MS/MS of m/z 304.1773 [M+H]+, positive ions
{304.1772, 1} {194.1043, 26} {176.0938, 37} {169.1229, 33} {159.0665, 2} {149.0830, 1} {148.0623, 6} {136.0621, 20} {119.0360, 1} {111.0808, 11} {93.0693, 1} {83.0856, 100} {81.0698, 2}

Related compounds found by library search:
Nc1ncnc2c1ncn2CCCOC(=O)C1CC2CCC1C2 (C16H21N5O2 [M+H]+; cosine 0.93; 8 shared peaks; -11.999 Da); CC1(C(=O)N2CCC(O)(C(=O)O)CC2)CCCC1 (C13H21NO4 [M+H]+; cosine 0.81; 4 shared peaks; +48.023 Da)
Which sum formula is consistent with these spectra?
C15H21N5O2
Key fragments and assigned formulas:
176.0938 C8H10N5+; 169.1229 C10H17O2+; 83.0856 C6H11+
Diagnostic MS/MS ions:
136.0621 = protonated adenine
Which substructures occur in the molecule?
ester, imidazole, pyrimidine
Structure, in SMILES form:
C1CCCCC1C(=O)OCCCn1cnc2c(N)ncnc21
Instrument:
Bruker timsTOF Pro 2
Energy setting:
40 eV
Collision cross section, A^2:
175.7
